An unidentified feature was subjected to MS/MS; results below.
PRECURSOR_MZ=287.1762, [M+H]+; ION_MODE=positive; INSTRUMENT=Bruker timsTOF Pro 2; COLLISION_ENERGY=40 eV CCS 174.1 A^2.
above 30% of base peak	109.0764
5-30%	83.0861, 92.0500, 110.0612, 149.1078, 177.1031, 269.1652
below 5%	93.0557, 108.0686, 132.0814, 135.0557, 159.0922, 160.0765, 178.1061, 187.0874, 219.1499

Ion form [M+H]+; neutral M computed as 287.1762 - 1.0073 = 286.1689.
Within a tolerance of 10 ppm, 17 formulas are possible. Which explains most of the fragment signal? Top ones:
C10H22N8S +0.4 ppm, 70%
C14H23FN2O3 -1.2 ppm, 74%
C17H22N2O2 +2.8 ppm, 94%
C12H23ClN6 +5.8 ppm, 87%
C10H19FN8O +8.2 ppm, 89%
Fragments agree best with C17H22N2O2, which has 8 rings plus double bonds and a +2.8 ppm error.
Peak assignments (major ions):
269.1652 C17H21N2O+, loss of water (H2O)
177.1031 C10H13N2O+, loss of C7H10O
149.1078 C9H13N2+, loss of C8H10O2
110.0612 C6H8NO+, loss of C11H15NO
109.0764 C6H9N2+, loss of C11H14O2
92.0500 C6H6N+, loss of C11H17NO2
83.0861 C6H11+, loss of C11H12N2O2
Hence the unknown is O=C(Nc1cccc(NC(=O)C2CC2)c1)C1CCCCC1, corresponding to C17H22N2O2.
